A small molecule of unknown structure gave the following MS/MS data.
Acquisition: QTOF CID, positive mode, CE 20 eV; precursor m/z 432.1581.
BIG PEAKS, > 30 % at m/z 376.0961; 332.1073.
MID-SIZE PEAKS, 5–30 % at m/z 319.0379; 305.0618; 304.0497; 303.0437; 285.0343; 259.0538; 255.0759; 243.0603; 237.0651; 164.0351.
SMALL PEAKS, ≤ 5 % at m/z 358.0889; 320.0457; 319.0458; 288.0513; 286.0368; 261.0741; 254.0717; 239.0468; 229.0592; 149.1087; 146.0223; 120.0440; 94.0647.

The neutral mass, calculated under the [M+H]+ assumption, is 432.1581 - 1.0073 = 431.1508 Da.
Tolerance 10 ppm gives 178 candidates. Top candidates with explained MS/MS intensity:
C17H29F3NO4PS +0.3 ppm, 85%
C15H26N7O4PS +0.8 ppm, 90%
C13H21N9O8 -1.1 ppm, 85%
C21H25N3O5S -1.6 ppm, 88%
C12H27FN7O5PS -1.8 ppm, 87%
On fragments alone C21H25N3O5S and C15H26N7O4PS are a draw. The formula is C21H25N3O5S (-1.6 ppm, RDBE 11).
Breaking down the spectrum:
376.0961 C17H18N3O5S+, loss of butene (C4H8)
332.1073 C16H18N3O3S+, loss of C5H8O2 (Boc group as isobutene + CO2)
319.0379 C14H11N2O5S+, loss of C7H15N
303.0437 C14H11N2O4S+, loss of C7H15NO
259.0538 C13H11N2O2S+, loss of C8H15NO3
Confirmed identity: tert-butyl N-(4-{[3-(cyclopropylsulfamoyl)phenyl]carbamoyl}phenyl)carbamate, C21H25N3O5S, CC(C)(C)OC(=O)Nc1ccc(C(=O)Nc2cccc(S(=O)(=O)NC3CC3)c2)cc1
